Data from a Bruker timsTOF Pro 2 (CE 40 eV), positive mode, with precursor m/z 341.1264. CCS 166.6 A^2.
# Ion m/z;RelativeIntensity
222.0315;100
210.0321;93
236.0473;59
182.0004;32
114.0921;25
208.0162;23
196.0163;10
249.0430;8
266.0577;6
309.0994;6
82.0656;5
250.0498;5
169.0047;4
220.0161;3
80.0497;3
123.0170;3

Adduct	[M+H]+
Neutral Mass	340.1181
Formula	C12H19F3N4O2S
Fragments	266.0577 C9H11F3N3OS+, 236.0473 C8H9F3N3S+, 222.0315 C7H7F3N3S+, 210.0321 C8H8N3O2S+, 208.0162 C6H5F3N3S+, 196.0163 C5H5F3N3S+, 182.0004 C4H3F3N3S+, 114.0921 C6H12NO+
Rdbe	4
Smiles	COC(CN1CCCN(c2nnc(C(F)(F)F)s2)CC1)OC
